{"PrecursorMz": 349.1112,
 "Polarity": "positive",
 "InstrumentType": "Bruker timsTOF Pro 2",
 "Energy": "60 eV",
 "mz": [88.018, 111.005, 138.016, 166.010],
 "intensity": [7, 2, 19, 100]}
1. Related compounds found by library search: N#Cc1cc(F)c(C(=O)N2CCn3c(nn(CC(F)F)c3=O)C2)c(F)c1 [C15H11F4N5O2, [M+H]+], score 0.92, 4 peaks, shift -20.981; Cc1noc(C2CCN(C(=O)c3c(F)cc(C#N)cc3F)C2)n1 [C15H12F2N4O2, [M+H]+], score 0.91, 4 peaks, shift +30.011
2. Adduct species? [M+H]+
3. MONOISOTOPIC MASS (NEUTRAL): 348.1034
4. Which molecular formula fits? C16H14F2N4O3
5. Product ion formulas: 166.010 C8H2F2NO+; 138.016 C7H2F2N+
6. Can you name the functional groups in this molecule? amide, methoxy, nitrile, benzene ring, pyrrolidine, aryl fluoride
7. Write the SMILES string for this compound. n1c(C)noc1C1CC(OC)CN1C(=O)c1c(F)cc(C#N)cc1F
